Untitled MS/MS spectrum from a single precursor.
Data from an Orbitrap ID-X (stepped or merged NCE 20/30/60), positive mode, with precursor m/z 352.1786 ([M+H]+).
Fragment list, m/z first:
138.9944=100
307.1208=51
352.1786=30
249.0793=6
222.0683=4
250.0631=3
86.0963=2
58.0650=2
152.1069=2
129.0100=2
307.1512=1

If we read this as [M+H]+, the neutral should be 352.1786 - 1.0073 = 351.1713 Da.
Mass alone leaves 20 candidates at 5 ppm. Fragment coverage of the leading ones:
C18H26ClN3O2 -0.1 ppm, 99%
C17H26N3O3P +0.4 ppm, 99%
C13H23F2N5O4 -1.4 ppm, 99%
C16H22FN5O3 +1.9 ppm, 99%
Both C18H26ClN3O2 and C17H26N3O3P annotate the same product ions, yet the formula is C18H26ClN3O2 (-0.1 ppm, RDBE 7).
What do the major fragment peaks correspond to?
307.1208 C16H20ClN2O2+, loss of dimethylamine or ethylamine (C2H7N)
249.0793 C13H14ClN2O+, loss of C5H13NO
222.0683 C12H13ClNO+, loss of C6H14N2O
138.9944 C7H4ClO+, loss of C11H23N3O
Suggested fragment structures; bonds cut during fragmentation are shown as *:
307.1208 *CCCNC(=O)C1CCN(C(=O)c2ccccc2Cl)CC1
222.0683 *C1CCN(C(=O)c2ccccc2Cl)CC1
138.9944 *C(=O)c1ccccc1Cl
These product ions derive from N(C)(C)CCCNC(=O)C1CCN(C(=O)c2ccccc2Cl)CC1, molecular formula C18H26ClN3O2.
